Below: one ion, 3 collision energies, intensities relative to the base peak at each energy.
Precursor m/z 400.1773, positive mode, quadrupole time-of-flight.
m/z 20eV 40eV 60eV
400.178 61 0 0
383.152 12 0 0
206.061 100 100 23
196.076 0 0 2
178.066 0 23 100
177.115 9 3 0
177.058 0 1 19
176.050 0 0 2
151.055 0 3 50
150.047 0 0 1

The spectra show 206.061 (C14H8NO+) as the strongest signal at low energy, with 178.066 (C13H8N+) taking its place at high energy.
1. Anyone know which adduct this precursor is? [M+H]+
2. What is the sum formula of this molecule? C23H21N5O2
3. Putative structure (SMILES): N#Cc1ccccc1-c1ccccc1C(=O)N1CCCC(c2n[nH]cc2C(N)=O)C1
4. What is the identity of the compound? 3-(1-{2'-cyano-[1,1'-biphenyl]-2-carbonyl}piperidin-3-yl)-1H-pyrazole-4-carboxamide
